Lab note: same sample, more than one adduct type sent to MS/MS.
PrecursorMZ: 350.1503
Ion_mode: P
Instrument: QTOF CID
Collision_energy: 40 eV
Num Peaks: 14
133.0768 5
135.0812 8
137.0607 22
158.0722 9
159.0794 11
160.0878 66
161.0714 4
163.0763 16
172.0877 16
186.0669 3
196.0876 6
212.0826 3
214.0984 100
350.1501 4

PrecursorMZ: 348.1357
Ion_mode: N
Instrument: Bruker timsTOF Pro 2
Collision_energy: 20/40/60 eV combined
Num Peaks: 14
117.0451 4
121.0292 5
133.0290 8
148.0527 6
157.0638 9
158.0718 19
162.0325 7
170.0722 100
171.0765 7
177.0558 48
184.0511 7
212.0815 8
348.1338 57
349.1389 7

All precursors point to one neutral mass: 349.1430 from 350.1503 as [M+H]+, 349.1430 from 348.1357 as [M-H]-.
FORMULA	C20H19N3O3
FRAGMENTS	from the [M-H]- precursor, 212.0815 C12H10N3O-; 177.0558 C10H9O3-; 170.0722 C10H8N3-; 158.0718 C9H8N3-; 133.0290 C8H5O2-
SMILES	COc1ccc2c(c1)OCC(C(=O)Nc1ccc(-c3c[nH]cn3)cc1)C2
